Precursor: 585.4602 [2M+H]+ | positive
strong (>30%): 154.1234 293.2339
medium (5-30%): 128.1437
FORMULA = C16H28N4O
PRECURSOR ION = C32H57N8O2+
NAME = 2,6-dimethyl-N-[3-(5-methyl-1H-pyrazol-4-yl)propyl]azepane-1-carboxamide
SMILES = Cc1[nH]ncc1CCCNC(=O)N1CC(C)CCCC1C
INSTRUMENT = Bruker timsTOF Pro 2
COLLISION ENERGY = 40 eV
CCS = 249.4
